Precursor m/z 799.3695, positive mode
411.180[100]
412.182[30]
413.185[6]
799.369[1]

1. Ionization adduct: [2M+Na]+
2. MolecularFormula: C23H24N4O2
3. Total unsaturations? 14
4. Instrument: Bruker timsTOF Pro 2
5. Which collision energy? stepped 20/40/60 eV
6. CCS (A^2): 273.6
